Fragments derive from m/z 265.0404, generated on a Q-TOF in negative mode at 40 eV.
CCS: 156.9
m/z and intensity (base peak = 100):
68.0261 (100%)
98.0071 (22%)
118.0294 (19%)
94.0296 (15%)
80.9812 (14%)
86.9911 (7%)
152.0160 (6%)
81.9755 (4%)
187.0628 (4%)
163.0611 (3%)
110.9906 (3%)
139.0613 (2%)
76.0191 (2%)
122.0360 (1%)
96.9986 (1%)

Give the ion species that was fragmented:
[M-H]-
Neutral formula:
C10H10N4O3S
Enter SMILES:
O=C(CCn1cncn1)Nc1cc(C(=O)O)cs1
Assigned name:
5-[3-(1H-1,2,4-triazol-1-yl)propanamido]thiophene-3-carboxylic acid
